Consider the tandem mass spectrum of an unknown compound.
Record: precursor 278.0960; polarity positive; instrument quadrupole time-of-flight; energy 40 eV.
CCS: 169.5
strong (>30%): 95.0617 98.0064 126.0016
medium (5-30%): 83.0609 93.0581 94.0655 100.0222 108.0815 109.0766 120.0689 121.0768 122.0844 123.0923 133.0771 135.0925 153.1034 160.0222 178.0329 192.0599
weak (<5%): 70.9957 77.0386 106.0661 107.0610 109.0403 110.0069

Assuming [M+H]+, what neutral mass results? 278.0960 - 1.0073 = 277.0887 Da.
Within 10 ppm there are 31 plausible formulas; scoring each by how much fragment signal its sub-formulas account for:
C13H15N3O2S +0.8 ppm, 100%
C10H16FN3O3S -3.3 ppm, 92%
C10H13F2N3O4 +4.7 ppm, 92%
m/z 110.0069 -> C5H4NS+ (from C13H15N3O2S); no match within C10H13F2N3O4.
Most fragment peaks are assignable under C13H15N3O2S, so it is kept (+0.8 ppm, RDBE 8).
Major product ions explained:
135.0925 C8H11N2+, loss of C5H5NO2S
126.0016 C5H4NOS+, loss of C8H12N2O
100.0222 C4H6NS+, loss of C9H10N2O2
98.0064 C4H4NS+, loss of C9H12N2O2
95.0617 C5H7N2+, loss of C8H9NO2S
Suggested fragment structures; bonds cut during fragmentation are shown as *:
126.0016 *C(=O)Nc1ccsc1
100.0222 *Nc1ccsc1
98.0064 *Nc1ccsc1
95.0617 *C(*)c1cnn(C)c1
Output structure Cn1cc(C2OCCC2C(=O)Nc2ccsc2)cn1, formula C13H15N3O2S.
